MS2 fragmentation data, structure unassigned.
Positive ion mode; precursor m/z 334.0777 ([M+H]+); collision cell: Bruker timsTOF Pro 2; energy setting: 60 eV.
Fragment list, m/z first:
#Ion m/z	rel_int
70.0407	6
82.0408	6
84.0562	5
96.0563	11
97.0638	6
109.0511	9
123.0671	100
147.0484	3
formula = C14H12FN5O2S
groups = aniline nitrogen, sulfonamide, benzene ring, pyridine, aryl fluoride
smiles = O=S(=O)(c1cnc2ccc(F)cc2c1)N1CCCn2ncnc21
